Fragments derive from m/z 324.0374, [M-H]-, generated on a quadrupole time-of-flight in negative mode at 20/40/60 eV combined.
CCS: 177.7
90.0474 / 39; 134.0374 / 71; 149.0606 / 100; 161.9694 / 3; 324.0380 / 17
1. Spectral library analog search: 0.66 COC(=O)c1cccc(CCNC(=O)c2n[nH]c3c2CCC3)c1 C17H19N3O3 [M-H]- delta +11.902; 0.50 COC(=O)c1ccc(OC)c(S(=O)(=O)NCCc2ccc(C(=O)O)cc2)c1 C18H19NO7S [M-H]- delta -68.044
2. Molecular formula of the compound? C14H15NO4S2
3. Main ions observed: 149.0606 C9H9O2-, 134.0374 C8H6O2-, 90.0474 C7H6-
4. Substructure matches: ester; methoxy; sulfonamide; benzene ring; thiophene
5. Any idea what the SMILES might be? COC(=O)c1ccc(CCNS(=O)(=O)c2cccs2)cc1
